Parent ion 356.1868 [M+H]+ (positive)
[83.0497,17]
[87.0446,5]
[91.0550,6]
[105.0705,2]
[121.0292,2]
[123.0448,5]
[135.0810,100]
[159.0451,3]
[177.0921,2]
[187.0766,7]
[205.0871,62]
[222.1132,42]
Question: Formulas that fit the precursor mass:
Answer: C12H27FN5O4P (+3.0 ppm), C21H25NO4 (+3.3 ppm), C13H29N3O6S (+5.1 ppm), C15H34NO2PS2 (+7.5 ppm), C11H27Cl2N9 (+8.1 ppm); 43 CHNOPSFCl formulas within 10 ppm
Question: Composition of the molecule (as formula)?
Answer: C21H25NO4
Question: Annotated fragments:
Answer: 222.1132 C12H16NO3+, 205.0871 C12H13O3+, 187.0766 C12H11O2+, 135.0810 C9H11O+, 123.0448 C7H7O2+, 91.0550 C7H7+, 87.0446 C4H7O2+, 83.0497 C5H7O+
Question: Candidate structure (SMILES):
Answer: Cc1cc(CNC(=O)c2ccccc2OCC2CCCO2)cc(C)c1O
Question: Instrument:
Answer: Bruker timsTOF Pro 2
Question: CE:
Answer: stepped 20/40/60 eV
Question: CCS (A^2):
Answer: 193.3
